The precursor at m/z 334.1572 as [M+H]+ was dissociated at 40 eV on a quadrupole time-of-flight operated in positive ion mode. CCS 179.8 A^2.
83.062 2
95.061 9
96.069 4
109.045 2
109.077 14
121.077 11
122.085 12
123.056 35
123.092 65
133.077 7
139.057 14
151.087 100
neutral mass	333.1489
formula	C17H20FN3O3
precursor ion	C17H21FN3O3+
smiles	Cc1ccc(F)c(OCC(=O)NC2(c3nc(C)c[nH]3)CCOC2)c1
name	2-(2-fluoro-5-methylphenoxy)-N-[3-(4-methyl-1H-imidazol-2-yl)oxolan-3-yl]acetamide
